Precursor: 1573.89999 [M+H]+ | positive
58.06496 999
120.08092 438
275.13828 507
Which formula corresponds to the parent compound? C77H120N16O19
Single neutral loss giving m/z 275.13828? C62H102N14O16
Substructure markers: 120.08092 = phenylalanine immonium
State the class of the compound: Carboxylic acids and derivatives / Amino acids, peptides, and analogues
Assign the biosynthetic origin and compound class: Amino acids and Peptides; Oligopeptides
Putative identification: Emerimicin IV
Structure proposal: CCC(C)(NC(=O)C(CCC(N)=O)NC(=O)C1CC(O)CN1C(=O)C(C)(C)NC(=O)C(C)(C)NC(=O)C(CC(C)C)NC(=O)CNC(=O)C(NC(=O)C(C)(C)NC(=O)C(C)(C)NC(=O)C(C)(C)NC(=O)C(Cc1ccccc1)NC(C)=O)C(C)C)C(=O)N1CC(O)CC1C(=O)NC(C)(C)C(=O)NC(CO)Cc1ccccc1
MS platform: Orbitrap ID-X
Which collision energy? NCE 60
